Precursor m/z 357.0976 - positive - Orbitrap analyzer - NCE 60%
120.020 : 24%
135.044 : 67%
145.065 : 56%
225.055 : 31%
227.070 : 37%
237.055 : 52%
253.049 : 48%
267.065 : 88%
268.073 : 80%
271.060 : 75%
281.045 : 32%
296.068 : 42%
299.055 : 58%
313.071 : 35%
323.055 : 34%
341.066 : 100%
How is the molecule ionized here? [M+H]+
Which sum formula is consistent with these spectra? C19H16O7
Major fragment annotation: 341.066 C18H13O7+; 268.073 C16H12O4+; 267.065 C16H11O4+
What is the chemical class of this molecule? Flavonoids / O-methylated flavonoids
Structural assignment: COc1ccc(-c2oc3cc4c(c(OC)c3c(=O)c2OC)OCO4)cc1
